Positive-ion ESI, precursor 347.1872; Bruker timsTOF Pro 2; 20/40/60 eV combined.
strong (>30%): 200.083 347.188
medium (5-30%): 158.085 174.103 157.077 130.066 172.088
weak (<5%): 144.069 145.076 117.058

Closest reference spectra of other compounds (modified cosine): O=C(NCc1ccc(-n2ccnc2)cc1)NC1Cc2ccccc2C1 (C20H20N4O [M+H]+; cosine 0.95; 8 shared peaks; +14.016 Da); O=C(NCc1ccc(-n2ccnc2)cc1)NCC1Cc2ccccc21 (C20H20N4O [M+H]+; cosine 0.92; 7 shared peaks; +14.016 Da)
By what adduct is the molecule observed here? [M+H]+
Suggest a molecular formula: C21H22N4O
Peak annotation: 200.083 C11H10N3O+; 174.103 C10H12N3+; 158.085 C10H10N2+; 157.077 C10H9N2+; 130.066 C9H8N+
Functional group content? urea, benzene ring, imidazole
Give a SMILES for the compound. O=C(NCc1ccc(-n2ccnc2)cc1)NCC1CCc2ccccc21
